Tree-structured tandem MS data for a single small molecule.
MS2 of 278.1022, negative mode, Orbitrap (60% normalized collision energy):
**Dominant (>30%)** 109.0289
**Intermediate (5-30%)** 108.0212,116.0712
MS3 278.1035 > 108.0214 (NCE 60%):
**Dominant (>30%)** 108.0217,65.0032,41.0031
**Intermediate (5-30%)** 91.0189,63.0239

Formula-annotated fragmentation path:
C14H16NO5- -(C8H12NO3)-> C6H4O2-
Question: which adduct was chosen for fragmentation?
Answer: [M-H]-
Question: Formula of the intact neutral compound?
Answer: C14H17NO5
Question: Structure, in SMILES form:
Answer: CCCN(CC(=O)O)C(=O)C1COc2ccccc2O1
